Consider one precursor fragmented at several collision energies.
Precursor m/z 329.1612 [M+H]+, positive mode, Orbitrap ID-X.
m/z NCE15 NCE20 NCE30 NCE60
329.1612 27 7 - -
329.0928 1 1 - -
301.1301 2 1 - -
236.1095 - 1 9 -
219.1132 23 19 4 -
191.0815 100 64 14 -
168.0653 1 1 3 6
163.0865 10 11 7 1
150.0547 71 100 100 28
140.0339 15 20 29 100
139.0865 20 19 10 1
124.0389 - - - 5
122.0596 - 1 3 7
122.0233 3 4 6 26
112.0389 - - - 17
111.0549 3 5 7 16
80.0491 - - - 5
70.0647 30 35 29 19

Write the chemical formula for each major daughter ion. 219.1132 C12H15N2O2+; 191.0815 C10H11N2O2+; 163.0865 C9H11N2O+; 150.0547 C8H8NO2+; 139.0865 C7H11N2O+; 122.0233 C6H4NO2+; 112.0389 C5H6NO2+; 111.0549 C5H7N2O+
Deduce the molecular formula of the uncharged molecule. C17H20N4O3
Write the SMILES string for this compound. CCOc1ncccc1C(=O)N1CCC(Oc2ccc(C)nn2)C1
